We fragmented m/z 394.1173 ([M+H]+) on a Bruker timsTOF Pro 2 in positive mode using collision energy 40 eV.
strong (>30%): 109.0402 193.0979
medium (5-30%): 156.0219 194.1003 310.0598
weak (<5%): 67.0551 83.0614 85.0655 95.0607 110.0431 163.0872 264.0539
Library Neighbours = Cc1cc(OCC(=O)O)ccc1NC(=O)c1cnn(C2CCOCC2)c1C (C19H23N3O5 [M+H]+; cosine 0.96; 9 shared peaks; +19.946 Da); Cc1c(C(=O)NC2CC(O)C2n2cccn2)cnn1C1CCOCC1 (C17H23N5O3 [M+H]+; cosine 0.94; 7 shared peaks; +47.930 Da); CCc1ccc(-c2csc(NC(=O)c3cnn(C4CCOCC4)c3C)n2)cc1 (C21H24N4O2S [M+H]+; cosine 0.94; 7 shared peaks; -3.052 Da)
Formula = C18H20ClN3O5
Precursor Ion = C18H21ClN3O5+
Smiles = O=C(Nc1ccc(OCC(=O)O)c(Cl)c1)c1cnn(C2CCOCC2)c1C
